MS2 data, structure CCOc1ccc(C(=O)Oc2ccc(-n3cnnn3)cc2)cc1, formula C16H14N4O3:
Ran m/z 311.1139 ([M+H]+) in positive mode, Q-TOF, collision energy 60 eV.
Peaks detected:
65.0393  0.10 | 93.0340  0.69 | 121.0287  1.00 | 149.0599  0.02
CCS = 295.1
